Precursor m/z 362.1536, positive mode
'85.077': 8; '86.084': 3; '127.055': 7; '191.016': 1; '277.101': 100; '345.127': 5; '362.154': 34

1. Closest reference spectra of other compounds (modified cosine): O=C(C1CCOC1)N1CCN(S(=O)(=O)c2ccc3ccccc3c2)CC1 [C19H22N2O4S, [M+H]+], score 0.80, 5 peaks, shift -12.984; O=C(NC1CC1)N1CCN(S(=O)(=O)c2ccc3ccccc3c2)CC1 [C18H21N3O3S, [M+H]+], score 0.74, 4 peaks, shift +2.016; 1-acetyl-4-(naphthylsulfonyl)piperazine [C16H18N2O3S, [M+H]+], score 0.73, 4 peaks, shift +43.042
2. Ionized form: [M+H]+
3. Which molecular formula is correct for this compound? C18H23N3O3S
4. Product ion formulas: 345.127 C18H21N2O3S+; 277.101 C14H17N2O2S+; 127.055 C10H7+; 86.084 C4H10N2+; 85.077 C4H9N2+
5. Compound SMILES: CC(C)(N)C(=O)N1CCN(S(=O)(=O)c2ccc3ccccc3c2)CC1
6. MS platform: Bruker timsTOF Pro 2
7. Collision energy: 20/40/60 eV combined
8. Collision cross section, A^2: 185.7
